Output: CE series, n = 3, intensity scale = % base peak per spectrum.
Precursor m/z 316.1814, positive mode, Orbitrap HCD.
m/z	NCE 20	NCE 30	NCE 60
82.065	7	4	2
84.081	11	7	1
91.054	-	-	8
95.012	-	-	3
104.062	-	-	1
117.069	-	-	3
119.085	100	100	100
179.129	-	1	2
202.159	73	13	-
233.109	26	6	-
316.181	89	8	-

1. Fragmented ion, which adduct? [M+H]+
2. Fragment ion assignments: 202.159 C14H20N+; 119.085 C9H11+; 84.081 C5H10N+
3. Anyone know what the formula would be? C18H22FN3O
4. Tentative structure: Cc1ccc(C)c(CN2CCC(Oc3ncc(F)cn3)CC2)c1
